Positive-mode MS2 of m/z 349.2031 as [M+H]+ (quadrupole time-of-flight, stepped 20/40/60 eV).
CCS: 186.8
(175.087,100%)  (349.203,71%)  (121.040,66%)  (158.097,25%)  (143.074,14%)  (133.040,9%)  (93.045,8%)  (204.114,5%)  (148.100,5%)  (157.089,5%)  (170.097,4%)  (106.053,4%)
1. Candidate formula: C21H24N4O
2. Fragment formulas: 175.087 C10H11N2O+; 158.097 C11H12N+; 121.040 C6H5N2O+
3. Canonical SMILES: Cc1cccc2c(CCNC(=O)c3ccc(NCC4CC4)nc3)c[nH]c12
